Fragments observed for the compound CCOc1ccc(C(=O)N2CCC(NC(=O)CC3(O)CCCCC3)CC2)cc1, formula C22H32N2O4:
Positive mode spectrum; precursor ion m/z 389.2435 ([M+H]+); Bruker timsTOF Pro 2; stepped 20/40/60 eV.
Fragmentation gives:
93.0346(9) C6H5O+|121.0297(69) C7H5O2+|149.0610(100) C9H9O2+|223.1809(4) C13H23N2O+|371.2344(51) C22H31N2O3+|389.2450(7) C22H33N2O4+
